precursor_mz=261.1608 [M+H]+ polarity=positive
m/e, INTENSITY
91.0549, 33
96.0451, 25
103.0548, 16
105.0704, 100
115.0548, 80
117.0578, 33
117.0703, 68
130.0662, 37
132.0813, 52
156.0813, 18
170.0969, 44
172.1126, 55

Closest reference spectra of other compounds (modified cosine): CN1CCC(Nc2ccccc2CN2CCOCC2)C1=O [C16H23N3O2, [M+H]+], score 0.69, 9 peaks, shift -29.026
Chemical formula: C15H20N2O2
Neutral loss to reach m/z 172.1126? C3H7NO2
Structure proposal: O=C(CC1CNCCO1)N1CCc2ccccc2C1
Which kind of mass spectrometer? Bruker timsTOF Pro 2
Collision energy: 60 eV
